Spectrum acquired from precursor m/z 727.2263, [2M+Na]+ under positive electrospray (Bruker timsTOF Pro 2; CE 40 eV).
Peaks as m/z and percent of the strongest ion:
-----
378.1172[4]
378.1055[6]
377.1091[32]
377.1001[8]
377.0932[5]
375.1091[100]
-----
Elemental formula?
C17H21ClN2O4
